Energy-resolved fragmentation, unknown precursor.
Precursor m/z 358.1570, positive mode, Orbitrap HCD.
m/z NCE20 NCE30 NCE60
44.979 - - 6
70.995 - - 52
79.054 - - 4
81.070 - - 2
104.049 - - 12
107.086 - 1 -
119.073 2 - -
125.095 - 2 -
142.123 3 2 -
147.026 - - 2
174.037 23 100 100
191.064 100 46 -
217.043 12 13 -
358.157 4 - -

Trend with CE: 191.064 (C10H11N2S+) dominant early, 174.037 (C10H8NS+) dominant late.
ADDUCT: [M+H]+
FORMULA: C19H23N3O2S
NAME: 1-(octahydro-1-benzofuran-4-yl)-3-[(2-phenyl-1,3-thiazol-4-yl)methyl]urea
SMILES: O=C(NCc1csc(-c2ccccc2)n1)NC1CCCC2OCCC12
